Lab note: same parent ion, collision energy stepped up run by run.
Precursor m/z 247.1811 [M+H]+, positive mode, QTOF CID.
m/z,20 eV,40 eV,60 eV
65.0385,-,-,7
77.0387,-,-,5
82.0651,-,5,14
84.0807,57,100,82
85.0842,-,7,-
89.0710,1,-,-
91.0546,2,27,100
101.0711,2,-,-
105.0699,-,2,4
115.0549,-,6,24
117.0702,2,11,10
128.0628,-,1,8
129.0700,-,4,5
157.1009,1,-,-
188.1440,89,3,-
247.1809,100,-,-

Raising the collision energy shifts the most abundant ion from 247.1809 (C15H23N2O+) to 91.0546 (C7H7+).
Fragments	188.1440 C13H18N+; 117.0702 C9H9+; 115.0549 C9H7+; 91.0546 C7H7+; 84.0807 C5H10N+; 82.0651 C5H8N+
Formula	C15H22N2O
Smiles	CNC(=O)CN1CCCC1CCc1ccccc1
